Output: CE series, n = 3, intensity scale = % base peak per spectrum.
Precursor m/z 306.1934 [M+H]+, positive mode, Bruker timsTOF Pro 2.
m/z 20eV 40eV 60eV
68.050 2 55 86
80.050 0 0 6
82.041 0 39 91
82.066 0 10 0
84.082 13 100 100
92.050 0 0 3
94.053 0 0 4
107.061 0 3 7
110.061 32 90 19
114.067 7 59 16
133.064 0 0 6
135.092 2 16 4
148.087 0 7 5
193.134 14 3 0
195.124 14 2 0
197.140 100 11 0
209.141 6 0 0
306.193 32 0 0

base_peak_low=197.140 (C9H17N4O+); base_peak_high=84.082 (C5H10N+)
FRAGMENTS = 197.140 C9H17N4O+, 195.124 C9H15N4O+, 193.134 C11H17N2O+, 135.092 C8H11N2+, 114.067 C4H8N3O+, 110.061 C6H8NO+, 84.082 C5H10N+, 82.066 C5H8N+
FORMULA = C15H23N5O2
SMILES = COCc1n[nH]c(C2CCCCN2Cc2c(C)noc2C)n1
